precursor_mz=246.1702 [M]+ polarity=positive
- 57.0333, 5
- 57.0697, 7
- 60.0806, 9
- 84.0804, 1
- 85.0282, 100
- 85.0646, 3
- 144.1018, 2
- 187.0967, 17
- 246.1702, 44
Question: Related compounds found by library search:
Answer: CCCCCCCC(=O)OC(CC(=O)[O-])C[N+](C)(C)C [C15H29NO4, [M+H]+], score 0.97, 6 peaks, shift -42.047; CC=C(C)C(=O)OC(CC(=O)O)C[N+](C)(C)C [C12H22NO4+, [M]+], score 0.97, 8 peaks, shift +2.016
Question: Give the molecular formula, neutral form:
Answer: C12H24NO4+
Question: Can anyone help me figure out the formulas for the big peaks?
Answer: 187.0967 C9H15O4+; 85.0646 C5H9O+; 85.0282 C4H5O2+; 60.0806 C3H10N+; 57.0697 C4H9+; 57.0333 C3H5O+
Question: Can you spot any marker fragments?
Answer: 85.0282 = acylcarnitine marker; 60.0806 = protonated trimethylamine; 57.0697 = butyl cation
Question: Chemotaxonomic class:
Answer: Organonitrogen compounds / Quaternary ammonium salts
Question: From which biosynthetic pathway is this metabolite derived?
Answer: Fatty acids > Fatty esters
Question: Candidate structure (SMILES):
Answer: CC(C)CC(=O)OC(CC(=O)O)C[N+](C)(C)C
Question: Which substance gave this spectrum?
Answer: isovaleryl-l-carnitine
Question: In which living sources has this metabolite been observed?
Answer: Panax ginseng
Question: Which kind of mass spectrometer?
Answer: Orbitrap ID-X
Question: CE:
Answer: stepped or merged NCE 20/30/60
